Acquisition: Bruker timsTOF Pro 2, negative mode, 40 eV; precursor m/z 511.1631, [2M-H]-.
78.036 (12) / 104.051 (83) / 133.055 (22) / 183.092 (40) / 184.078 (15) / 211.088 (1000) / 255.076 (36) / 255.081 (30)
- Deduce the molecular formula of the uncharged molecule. C14H12N2O3
- Precursor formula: C28H23N4O6-
- Candidate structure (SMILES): c1(C(NC(=O)c2ccncc2)C(=O)O)ccccc1
